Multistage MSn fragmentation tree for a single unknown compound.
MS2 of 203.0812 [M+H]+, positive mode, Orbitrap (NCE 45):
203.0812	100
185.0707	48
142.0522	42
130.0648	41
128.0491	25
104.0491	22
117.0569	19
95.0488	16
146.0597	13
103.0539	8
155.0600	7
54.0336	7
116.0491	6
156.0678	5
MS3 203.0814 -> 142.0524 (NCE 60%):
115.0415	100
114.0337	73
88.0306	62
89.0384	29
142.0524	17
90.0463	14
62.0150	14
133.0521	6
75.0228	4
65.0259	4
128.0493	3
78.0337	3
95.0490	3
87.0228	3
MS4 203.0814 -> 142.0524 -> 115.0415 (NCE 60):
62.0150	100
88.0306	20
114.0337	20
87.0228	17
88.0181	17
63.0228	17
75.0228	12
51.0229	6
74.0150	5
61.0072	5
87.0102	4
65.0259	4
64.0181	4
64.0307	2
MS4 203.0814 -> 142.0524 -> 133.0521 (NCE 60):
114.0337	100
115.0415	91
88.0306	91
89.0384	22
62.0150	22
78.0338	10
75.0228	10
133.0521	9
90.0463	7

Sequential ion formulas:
C11H11N2O2+ -(C2H5O2)-> C9H6N2+ -(CHN)-> C8H5N+
FORMULA	C11H10N2O2
NAME	4-methyl-1-phenyl-1H-pyrazole-3-carboxylic acid
SMILES	Cc1cn(-c2ccccc2)nc1C(=O)O
